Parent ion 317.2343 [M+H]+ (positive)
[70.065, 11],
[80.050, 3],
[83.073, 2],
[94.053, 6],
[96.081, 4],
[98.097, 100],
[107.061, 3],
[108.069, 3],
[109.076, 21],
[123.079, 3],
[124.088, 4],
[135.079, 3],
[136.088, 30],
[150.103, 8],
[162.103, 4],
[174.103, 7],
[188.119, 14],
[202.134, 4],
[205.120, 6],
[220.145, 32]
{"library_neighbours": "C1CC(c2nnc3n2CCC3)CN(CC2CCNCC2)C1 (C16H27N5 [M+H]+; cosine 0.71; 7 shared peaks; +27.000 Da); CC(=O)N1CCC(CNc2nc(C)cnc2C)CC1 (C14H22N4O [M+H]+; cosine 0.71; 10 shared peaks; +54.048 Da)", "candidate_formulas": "C18H28N4O (+2.3 ppm), C8H26F2N10O (+3.5 ppm), C17H33ClN2O (-3.5 ppm), C11H25FN10 (+7.1 ppm); 10 CHNOPSFCl formulas within 10 ppm", "formula": "C18H28N4O", "fragments": "220.145 C12H18N3O+, 188.119 C11H14N3+, 174.103 C10H12N3+, 150.103 C8H12N3+, 136.088 C7H10N3+, 109.076 C6H9N2+, 98.097 C6H12N+, 70.065 C4H8N+", "smiles": "c1(N2CC3COCC3(CN3CCCCC3)C2)cc(CC)ncn1", "instrument": "Bruker timsTOF Pro 2", "collision_energy": "60 eV", "ccs": "180.3"}
